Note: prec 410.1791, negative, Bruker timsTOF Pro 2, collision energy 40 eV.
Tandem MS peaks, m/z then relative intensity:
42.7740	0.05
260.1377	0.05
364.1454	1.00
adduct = [M-H]-
formula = C24H26FNO4
groups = amide; methoxy; benzene ring; aryl fluoride
smiles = COc1ccc2c(c1)C1(CCO2)CC1C(=O)NC1(c2cccc(F)c2)CCOCC1
